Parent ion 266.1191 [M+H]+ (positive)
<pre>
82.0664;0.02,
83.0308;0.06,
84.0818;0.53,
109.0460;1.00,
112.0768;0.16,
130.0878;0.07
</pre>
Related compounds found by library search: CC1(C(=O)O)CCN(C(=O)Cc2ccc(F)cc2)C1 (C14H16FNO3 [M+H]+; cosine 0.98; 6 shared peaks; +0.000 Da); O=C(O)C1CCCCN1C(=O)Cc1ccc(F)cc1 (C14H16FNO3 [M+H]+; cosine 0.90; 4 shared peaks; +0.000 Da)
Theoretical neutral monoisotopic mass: 265.1114
MolecularFormula: C14H16FNO3
MS2 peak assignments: 112.0768 C6H10NO+; 109.0460 C7H6F+; 84.0818 C5H10N+
Which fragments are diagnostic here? 109.0460 = fluorobenzyl
What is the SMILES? CC1(C(=O)O)CCN(C(=O)Cc2cccc(F)c2)C1
Instrument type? Bruker timsTOF Pro 2
Collision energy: 40 eV
CCS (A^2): 158.5
